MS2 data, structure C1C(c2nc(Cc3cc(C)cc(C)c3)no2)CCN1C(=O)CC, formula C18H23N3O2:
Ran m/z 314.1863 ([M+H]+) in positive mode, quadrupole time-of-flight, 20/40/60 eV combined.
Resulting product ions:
(70.0661 2) "C4H8N+"
(77.0389 2) "C6H5+"
(91.0548 14) "C7H7+"
(98.0606 22) "C5H8NO+"
(103.0548 4) "C8H7+"
(104.0625 4) "C8H8+"
(117.0702 5) "C9H9+"
(119.0861 100) "C9H11+"
(130.0655 3)
(134.0970 3)
(144.0814 3)
(145.0839 12)
(146.0852 27) "C9H10N2+"
(161.1080 60) "C10H13N2+"
(173.1082 11) "C11H13N2+"
(258.1604 71) "C15H20N3O+"
(296.1764 4) "C18H22N3O+"
(314.1872 82) "C18H24N3O2+"
Ion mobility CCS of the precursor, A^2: 167.8
